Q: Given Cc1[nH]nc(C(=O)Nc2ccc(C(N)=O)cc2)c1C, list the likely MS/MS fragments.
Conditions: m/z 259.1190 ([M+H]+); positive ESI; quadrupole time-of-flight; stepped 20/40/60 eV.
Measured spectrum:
92.050	3	C6H6N+
120.045	17	C7H6NO+
123.056	100	C6H7N2O+
242.093	10	C13H12N3O2+
259.119	3	C13H15N4O2+
Collision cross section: 164.5
